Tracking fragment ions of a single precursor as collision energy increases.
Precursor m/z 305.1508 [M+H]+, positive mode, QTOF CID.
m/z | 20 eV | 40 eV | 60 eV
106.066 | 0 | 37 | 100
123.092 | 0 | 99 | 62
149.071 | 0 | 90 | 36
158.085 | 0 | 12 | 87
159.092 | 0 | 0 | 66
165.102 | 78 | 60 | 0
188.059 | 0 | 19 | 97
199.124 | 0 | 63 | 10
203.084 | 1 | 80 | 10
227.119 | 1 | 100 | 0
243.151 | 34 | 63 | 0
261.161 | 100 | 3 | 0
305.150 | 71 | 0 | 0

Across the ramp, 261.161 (C15H21N2O2+) is the base peak at the low end and 106.066 (C7H8N+) at the high end.
Fragments: 261.161 C15H21N2O2+; 243.151 C15H19N2O+; 227.119 C14H15N2O+; 199.124 C13H15N2+; 188.059 C10H8N2O2+; 165.102 C9H13N2O+; 159.092 C10H11N2+; 158.085 C10H10N2+
Formula: C16H20N2O4
Smiles: CC(=O)N(C)c1cccc(NC(=O)C2(C(=O)O)CCCC2)c1
